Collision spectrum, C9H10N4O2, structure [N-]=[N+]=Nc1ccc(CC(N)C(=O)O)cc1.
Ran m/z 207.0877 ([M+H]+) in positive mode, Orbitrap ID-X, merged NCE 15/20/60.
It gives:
mz,intensity,formula
106.065,100,
133.076,25,
74.023,24,C2H4NO2+
79.054,22,C6H7+
89.038,19,C7H5+
95.049,11,
161.082,10,C8H9N4+
116.049,7,C8H6N+
207.088,7,C9H11N4O2+
80.049,5,
77.038,5,C6H5+
65.038,5,
162.055,4,C9H8NO2+
144.044,4,C9H6NO+
134.060,4,C8H8NO+
118.065,4,C8H8N+
